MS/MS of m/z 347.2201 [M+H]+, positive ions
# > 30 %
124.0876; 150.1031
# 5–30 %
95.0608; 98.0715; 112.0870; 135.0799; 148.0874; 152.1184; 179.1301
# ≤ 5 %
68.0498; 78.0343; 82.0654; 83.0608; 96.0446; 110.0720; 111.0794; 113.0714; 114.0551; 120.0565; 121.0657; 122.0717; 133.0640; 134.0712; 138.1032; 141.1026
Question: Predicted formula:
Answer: C17H26N6O2
Question: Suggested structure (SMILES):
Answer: CCc1nc2n(n1)CC(NCC(=O)Nc1cc(C(C)(C)C)no1)CC2
Question: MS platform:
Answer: Bruker timsTOF Pro 2
Question: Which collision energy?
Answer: 60 eV
Question: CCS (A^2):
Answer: 184.0
